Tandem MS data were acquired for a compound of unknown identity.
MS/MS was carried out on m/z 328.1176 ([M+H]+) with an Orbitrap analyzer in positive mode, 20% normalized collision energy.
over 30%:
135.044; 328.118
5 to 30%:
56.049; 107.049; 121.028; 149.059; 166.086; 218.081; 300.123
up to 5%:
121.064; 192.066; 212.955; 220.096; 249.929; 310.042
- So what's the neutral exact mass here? 327.1107
- Dominant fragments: 166.086 C9H12NO2+, 149.059 C9H9O2+, 135.044 C8H7O2+
- Any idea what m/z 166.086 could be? C9H12NO2+
- Neutral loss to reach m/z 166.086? C9H6O3
- Suggest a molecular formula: C18H17NO5
- Equivalents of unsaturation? 11
- Molecule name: N-(2,3-dihydro-1,4-benzodioxin-2-ylmethyl)-2,3-dihydro-1,4-benzodioxine-2-carboxamide
- Please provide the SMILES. O=C(NCC1COc2ccccc2O1)C1COc2ccccc2O1
